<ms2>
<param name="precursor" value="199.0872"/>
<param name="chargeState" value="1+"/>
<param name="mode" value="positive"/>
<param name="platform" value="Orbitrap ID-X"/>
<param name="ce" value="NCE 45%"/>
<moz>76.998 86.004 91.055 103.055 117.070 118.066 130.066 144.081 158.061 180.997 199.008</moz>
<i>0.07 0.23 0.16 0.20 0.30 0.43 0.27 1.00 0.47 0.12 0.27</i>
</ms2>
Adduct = [M+H-H2O]+
Candidate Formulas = C7H15F3N2S (-1.5 ppm), C9H13FN2O3 (-2.5 ppm), C12H12N2O2 (+2.8 ppm), C10H17O3P (-4.8 ppm)
Formula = C12H12N2O2
Smiles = Cc1cccc(-c2nc(C(=O)O)c(C)[nH]2)c1
Name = 5-methyl-2-(3-methylphenyl)-1H-imidazole-4-carboxylic acid
